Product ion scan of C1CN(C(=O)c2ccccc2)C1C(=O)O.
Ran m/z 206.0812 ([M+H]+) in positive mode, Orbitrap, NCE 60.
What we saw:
over 30%: m/z 95.049 105.033
5 to 30%: m/z 77.038 53.038
up to 5%: m/z 51.023
